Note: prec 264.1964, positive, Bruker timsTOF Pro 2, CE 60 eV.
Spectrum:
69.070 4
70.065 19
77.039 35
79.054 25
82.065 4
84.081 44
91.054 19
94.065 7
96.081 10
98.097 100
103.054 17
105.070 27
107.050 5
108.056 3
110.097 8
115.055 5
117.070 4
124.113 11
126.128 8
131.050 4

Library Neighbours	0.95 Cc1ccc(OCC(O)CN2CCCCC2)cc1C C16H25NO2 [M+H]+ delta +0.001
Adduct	[M+H]+
Neutral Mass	263.1885
Formula	C16H25NO2
Fragments	105.070 C8H9+, 103.054 C8H7+, 98.097 C6H12N+, 91.054 C7H7+, 84.081 C5H10N+, 79.054 C6H7+, 77.039 C6H5+, 70.065 C4H8N+
Smiles	Cc1cc(C)cc(OCC(O)CN2CCCCC2)c1
Name	1-(3,5-dimethylphenoxy)-3-(piperidin-1-yl)propan-2-ol
